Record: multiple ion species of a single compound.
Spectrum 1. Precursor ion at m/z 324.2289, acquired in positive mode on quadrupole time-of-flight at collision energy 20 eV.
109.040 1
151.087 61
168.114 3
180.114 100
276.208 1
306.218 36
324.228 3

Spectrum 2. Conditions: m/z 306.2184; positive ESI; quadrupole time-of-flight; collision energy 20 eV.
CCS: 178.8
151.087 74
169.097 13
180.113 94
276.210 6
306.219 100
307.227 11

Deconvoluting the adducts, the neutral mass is 323.2216 from 324.2289 as [M+H]+; 323.2217 from 306.2184 as [M+H-H2O]+.
Q: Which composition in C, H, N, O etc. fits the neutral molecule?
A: C17H29N3O3
Q: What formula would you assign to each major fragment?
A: from the [M+H-H2O]+ precursor, 276.210 C16H26N3O+; 180.113 C9H14N3O+; 151.087 C8H11N2O+
Q: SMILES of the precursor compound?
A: Cc1cc(C(=O)NCC(C)(C)C2(O)CCOCC2)nn1C(C)C
